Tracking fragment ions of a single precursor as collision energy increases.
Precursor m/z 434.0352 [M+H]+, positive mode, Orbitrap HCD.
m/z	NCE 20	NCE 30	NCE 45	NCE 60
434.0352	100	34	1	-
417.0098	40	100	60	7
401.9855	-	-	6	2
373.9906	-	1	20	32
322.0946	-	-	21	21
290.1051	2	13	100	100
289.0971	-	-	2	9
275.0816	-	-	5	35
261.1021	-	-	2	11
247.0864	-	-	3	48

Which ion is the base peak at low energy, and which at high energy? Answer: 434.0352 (C18H17IN3O2+) and 290.1051 (C18H14N2O2+), respectively.
1. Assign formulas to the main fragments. 417.0098 C18H14IN2O2+, 373.9906 C16H11IN2O+, 290.1051 C18H14N2O2+, 275.0816 C17H11N2O2+, 261.1021 C17H13N2O+
2. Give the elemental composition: C18H16IN3O2
3. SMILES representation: COc1cccc(Nc2c(C(N)=O)cnc3c(C)cc(I)cc23)c1
4. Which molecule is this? 6-iodo-4-(3-methoxyphenylamino)-8-methylquinoline-3-carboxamide
